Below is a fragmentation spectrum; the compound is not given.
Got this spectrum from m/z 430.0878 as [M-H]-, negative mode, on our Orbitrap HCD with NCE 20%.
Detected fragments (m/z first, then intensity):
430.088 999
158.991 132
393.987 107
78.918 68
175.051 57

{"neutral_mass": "431.0951", "formula": "C20H18FN3O5S", "smiles": "S(=O)(=O)(c1ccc(F)cc1)N1CCCC1C(=O)Nc1cccc2c1C(=O)N(C)C2=O"}
